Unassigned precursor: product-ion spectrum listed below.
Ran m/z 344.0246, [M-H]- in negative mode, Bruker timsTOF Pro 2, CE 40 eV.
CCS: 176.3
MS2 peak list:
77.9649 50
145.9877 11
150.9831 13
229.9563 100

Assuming [M-H]-, subtracting the adduct gives 344.0246 + 1.0073 = 345.0319 Da for the neutral.
Taking C11H14F3NO4S2 from the 109 candidates at 10 ppm (+0.7 ppm error, RDBE 4).
Diagnostic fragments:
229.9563 C5H3F3NO2S2-, loss of C6H10O2
150.9831 C5H2F3S-, loss of C6H11NO4S
77.9649 NO2S-, loss of C11H13F3O2S
Likely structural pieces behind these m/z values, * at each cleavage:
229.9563 *NS(=O)(=O)c1ccc(C(F)(F)F)s1
150.9831 *c1ccc(C(F)(F)F)s1
77.9649 *NS(*)(=O)=O
What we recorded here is 4-methyl-3-[5-(trifluoromethyl)thiophene-2-sulfonamido]pentanoic acid, with formula C11H14F3NO4S2 and SMILES CC(C)C(CC(=O)O)NS(=O)(=O)c1ccc(C(F)(F)F)s1.
